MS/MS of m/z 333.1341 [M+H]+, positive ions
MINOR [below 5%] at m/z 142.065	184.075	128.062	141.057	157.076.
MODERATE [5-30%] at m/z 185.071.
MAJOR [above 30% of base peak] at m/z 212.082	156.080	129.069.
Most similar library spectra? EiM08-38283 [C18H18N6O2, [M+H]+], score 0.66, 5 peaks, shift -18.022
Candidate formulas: C13H23F3O4S (-0.3 ppm), C12H26Cl2N2O4 (-0.4 ppm), C19H16N4O2 (-1.5 ppm), C9H25N4O5PS (-4.5 ppm), C12H21FN6S2 (+4.5 ppm); 34 CHNOPSFCl formulas within 5 ppm
State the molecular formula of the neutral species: C19H16N4O2
Fragment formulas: 212.082 C12H10N3O+
Groups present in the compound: amide, benzene ring, pyridine, pyrazole
2D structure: Cc1ccc2ncc3c(=O)n(CC(=O)Nc4ccccc4)[nH]c3c2c1
Common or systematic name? 2-{8-METHYL-3-OXO-2H,3H,5H-PYRAZOLO[4,3-C]QUINOLIN-2-YL}-N-PHENYLACETAMIDE
Instrument: Orbitrap ID-X
Which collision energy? NCE 60
